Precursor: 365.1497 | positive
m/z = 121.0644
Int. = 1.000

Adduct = [M+H]+
Formula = C21H20N2O4
Precursor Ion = C21H21N2O4+
Diagnostic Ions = 121.0644 = methoxybenzyl
Groups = methoxy, benzene ring, furan, pyrimidine
Smiles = COc1ccc(Cn2c(=O)n(C(C)C)c(=O)c3oc4ccccc4c32)cc1
Instrument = Orbitrap ID-X
Collision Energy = NCE 30%
